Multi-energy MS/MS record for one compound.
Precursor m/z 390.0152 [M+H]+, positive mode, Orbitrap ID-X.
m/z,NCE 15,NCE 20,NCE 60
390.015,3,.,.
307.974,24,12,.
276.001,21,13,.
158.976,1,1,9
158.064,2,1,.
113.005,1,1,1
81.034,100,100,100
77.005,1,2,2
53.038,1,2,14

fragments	307.974 C11H12Cl2NOS2+, 276.001 C11H12Cl2NOS+, 81.034 C5H5O+, 53.038 C4H5+
formula	C16H17Cl2NO2S2
smiles	O=C(CSCc1c(Cl)cccc1Cl)NCCSCc1ccco1
